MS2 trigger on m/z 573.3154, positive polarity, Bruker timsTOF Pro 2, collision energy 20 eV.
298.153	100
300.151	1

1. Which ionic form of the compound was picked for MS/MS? [2M+Na]+
2. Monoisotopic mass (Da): 275.1634
3. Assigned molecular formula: C15H21N3O2
